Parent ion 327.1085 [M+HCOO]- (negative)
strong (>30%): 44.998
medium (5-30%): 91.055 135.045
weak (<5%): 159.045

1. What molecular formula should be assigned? C14H18O6
2. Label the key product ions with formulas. 135.045 C8H7O2-, 91.055 C7H7-, 44.998 CHO2-
3. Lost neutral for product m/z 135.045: C7H12O6
4. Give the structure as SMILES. CC1OC(OC(=O)Cc2ccccc2)C(O)C(O)C1O
5. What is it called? Phenylacetyl 6-deoxy-alpha-L-talopyranoside
6. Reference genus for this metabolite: Streptomyces
7. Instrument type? Orbitrap ID-X
8. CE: 20% (normalized)
